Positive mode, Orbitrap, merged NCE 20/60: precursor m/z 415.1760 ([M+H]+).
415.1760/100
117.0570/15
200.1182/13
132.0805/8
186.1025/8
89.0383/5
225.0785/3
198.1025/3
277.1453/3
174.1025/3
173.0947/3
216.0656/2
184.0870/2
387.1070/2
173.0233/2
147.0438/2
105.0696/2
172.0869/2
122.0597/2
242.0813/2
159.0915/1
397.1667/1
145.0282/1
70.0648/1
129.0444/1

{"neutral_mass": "414.1692", "candidate_formulas": "C15H32FN4O2PS2 (-0.3 ppm), C10H25F3N6O8 (+0.3 ppm), C24H22N4O3 (-1.1 ppm), C18H33Cl2FN2OS (+3.0 ppm), C14H23ClF4N8 (+4.1 ppm); 70 CHNOPSFCl formulas within 5 ppm", "formula": "C24H22N4O3", "fragments": "200.1182 C12H14N3+; 198.1025 C12H12N3+; 186.1025 C11H12N3+; 174.1025 C10H12N3+; 89.0383 C7H5+", "groups": "amide, benzene ring, piperazine, imidazole", "smiles": "Cc1ccc(-n2ccnc2N2CCN(C(=O)c3cc(=O)c4ccccc4o3)CC2)cc1"}
